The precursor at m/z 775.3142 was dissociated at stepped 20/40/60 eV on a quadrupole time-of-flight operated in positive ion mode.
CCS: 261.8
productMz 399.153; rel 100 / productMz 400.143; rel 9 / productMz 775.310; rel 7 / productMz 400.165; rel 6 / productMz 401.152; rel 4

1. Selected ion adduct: [2M+Na]+
2. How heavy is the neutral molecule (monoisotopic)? 376.1610
3. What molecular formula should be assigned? C17H23F3N2O4
